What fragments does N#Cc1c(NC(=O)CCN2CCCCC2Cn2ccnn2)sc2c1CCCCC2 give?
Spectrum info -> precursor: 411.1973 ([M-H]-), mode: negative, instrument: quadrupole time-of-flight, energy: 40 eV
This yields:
411.1968(100)[C21H27N6OS-] 342.1642(79)[C19H24N3OS-] 245.0748(54)[C13H13N2OS-] 190.0566(53)[C10H10N2S-] 328.1482(39)[C18H22N3OS-] 164.0537(25)[C9H10NS-] 383.1902(12) 274.1017(8)[C14H16N3OS-] 213.1028(5) 232.0676(2) 300.1166(2)[C16H18N3OS-]
Collision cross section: 199.8
